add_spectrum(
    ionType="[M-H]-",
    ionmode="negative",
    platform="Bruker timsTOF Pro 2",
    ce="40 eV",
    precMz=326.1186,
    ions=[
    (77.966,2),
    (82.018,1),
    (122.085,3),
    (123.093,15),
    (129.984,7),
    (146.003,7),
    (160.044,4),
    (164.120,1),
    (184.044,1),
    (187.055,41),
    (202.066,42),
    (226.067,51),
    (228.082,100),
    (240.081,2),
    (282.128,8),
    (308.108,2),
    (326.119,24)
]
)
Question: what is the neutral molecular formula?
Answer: C14H21N3O4S
Question: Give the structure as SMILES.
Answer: CC(C)Cn1cnc(S(=O)(=O)N2C3CCC2C(C(=O)O)C3)c1
